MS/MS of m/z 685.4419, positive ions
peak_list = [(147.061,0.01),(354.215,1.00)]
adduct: [2M+Na]+
formula: C19H29N3O2
rdbe: 7
instrument: Bruker timsTOF Pro 2
collision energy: 60 eV
ccs: 259.4
